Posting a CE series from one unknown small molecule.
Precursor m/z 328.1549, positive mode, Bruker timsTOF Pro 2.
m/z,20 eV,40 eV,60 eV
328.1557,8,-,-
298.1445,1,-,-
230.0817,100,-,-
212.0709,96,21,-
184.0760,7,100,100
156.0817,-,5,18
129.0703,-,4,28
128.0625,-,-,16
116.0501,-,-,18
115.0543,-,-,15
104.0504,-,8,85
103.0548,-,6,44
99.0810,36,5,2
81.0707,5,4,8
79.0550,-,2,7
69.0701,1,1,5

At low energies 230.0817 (C13H12NO3+) dominates the spectrum; 184.0760 (C12H10NO+) does so at high energies.
{"adduct": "[M+H]+", "fragments": "230.0817 C13H12NO3+, 212.0709 C13H10NO2+, 184.0760 C12H10NO+, 156.0817 C11H10N+, 116.0501 C8H6N+, 99.0810 C6H11O+", "formula": "C19H21NO4", "smiles": "CC(OC(=O)c1nc(-c2ccccc2)oc1C1CC1)C1CCOC1", "name": "1-(oxolan-3-yl)ethyl 5-cyclopropyl-2-phenyl-1,3-oxazole-4-carboxylate"}
